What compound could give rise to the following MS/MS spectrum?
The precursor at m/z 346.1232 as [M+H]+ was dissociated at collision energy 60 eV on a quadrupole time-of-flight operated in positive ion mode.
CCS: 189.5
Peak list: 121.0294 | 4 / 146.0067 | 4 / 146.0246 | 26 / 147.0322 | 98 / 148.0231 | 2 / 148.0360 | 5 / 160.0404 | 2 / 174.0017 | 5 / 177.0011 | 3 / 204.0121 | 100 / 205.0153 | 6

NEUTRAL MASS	345.1147
PRECURSOR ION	C17H20N3O3S+
FRAGMENTS	204.0121 C10H6NO2S+, 174.0017 C9H4NOS+, 146.0067 C8H4NS+
FORMULA	C17H19N3O3S
RDBE	10
GROUPS	amide; primary amine; benzene ring; thiazole
SMILES	CN(C(=O)c1cnc(-c2ccc3c(c2)OCO3)s1)C(CN)C1CC1
NAME	N-(2-amino-1-cyclopropylethyl)-2-(1,3-dioxaindan-5-yl)-N-methyl-1,3-thiazole-5-carboxamide
